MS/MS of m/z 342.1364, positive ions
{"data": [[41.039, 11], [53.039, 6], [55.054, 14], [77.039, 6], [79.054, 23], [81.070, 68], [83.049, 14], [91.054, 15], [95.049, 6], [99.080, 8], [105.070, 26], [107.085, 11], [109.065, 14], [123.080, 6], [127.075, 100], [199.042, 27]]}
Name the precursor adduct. [M+H]+. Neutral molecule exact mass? 341.1297. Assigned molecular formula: C16H23NO5S. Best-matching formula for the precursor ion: C16H24NO5S+. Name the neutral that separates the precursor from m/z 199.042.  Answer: C7H13NO2. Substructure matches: amide, methoxy, sulfonamide, benzene ring. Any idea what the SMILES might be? COc1ccc(S(=O)(=O)NC(=O)C2CCCOCC2)c(C)c1C. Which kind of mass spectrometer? Orbitrap ID-X, MSn scans merged into one pseudo-MS2. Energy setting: merged NCE 15/20/40/60.
